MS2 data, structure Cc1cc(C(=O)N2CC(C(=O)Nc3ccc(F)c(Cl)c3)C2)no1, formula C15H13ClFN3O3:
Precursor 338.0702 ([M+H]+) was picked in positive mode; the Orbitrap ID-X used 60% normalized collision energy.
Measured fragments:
# 5-30%
43.0177 [C2H3O+]	54.0336 [C3H4N+]	123.0477 [C7H6FN+]	148.0557 [C9H7FN+]	149.0635 [C9H8FN+]	159.0478 [C10H6FN+]	177.0587	182.0169 [C9H6ClFN+]
# >30%
55.0176 [C3H3O+]	128.0341	144.0011 [C6H4ClFN+]	158.0167 [C7H6ClFN+]
